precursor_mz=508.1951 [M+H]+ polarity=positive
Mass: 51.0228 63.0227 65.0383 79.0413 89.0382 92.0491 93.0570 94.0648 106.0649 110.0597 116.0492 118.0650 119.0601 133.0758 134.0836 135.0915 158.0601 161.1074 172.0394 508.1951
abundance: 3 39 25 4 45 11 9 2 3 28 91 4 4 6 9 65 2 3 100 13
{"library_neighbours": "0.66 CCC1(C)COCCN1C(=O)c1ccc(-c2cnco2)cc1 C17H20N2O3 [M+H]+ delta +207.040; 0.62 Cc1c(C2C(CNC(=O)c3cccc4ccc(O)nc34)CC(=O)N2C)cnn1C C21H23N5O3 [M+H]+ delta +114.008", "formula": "C27H24F3N5O2", "class": "Benzenoids > Benzene and substituted derivatives > Anilides", "smiles": "O=C(Nc1cc(C(F)(F)F)ccc1N1CCN(Cc2ccccn2)CC1)c1ccc(-c2ccncc2)o1", "name": "SPHINX31", "instrument": "Orbitrap ID-X, MSn scans merged into one pseudo-MS2", "collision_energy": "stepped or merged NCE 20/40/45/60"}
